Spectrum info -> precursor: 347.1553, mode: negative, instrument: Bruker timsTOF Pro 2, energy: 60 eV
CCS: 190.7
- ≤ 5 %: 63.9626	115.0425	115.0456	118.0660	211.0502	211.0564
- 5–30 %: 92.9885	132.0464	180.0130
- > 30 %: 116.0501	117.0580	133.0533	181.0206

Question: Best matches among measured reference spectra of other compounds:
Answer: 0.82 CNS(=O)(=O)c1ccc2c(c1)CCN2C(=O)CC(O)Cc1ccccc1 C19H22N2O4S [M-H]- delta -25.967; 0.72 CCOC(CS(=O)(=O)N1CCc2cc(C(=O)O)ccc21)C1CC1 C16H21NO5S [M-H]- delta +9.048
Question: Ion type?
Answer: [M-H]-
Question: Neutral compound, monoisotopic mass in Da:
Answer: 348.1620
Question: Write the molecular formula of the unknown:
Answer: C17H24N4O2S
Question: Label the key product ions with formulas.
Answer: 180.0130 C8H6NO2S-, 117.0580 C8H7N-, 116.0501 C8H6N-, 115.0425 C8H5N-, 92.9885 CH3NO2S-
Question: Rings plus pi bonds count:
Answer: 8
Question: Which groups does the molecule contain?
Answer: aniline nitrogen; sulfonamide; benzene ring; pyrazole
Question: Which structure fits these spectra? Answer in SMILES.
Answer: CNS(=O)(=O)c1ccc2c(c1)CCN2Cc1c[nH]nc1C(C)(C)C
